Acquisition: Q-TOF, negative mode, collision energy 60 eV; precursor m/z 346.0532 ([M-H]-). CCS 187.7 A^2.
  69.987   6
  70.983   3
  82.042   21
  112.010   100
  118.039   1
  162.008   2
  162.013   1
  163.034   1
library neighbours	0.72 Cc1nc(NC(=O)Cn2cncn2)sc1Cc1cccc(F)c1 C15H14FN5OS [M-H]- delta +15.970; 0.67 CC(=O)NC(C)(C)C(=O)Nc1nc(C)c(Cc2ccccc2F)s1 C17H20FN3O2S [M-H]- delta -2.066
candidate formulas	C15H14ClN5OS (-0.8 ppm), C10H16F2NO8P (+6.7 ppm), C10H12Cl2FN9 (+8.1 ppm); 102 CHNOPSFCl formulas within 10 ppm
formula	C15H14ClN5OS
groups	amide; benzene ring; thiazole; aryl chloride
smiles	Cc1n[nH]nc1C(=O)Nc1nc(C)c(Cc2ccccc2Cl)s1
name	N-{5-[(2-chlorophenyl)methyl]-4-methyl-1,3-thiazol-2-yl}-5-methyl-2H-1,2,3-triazole-4-carboxamide
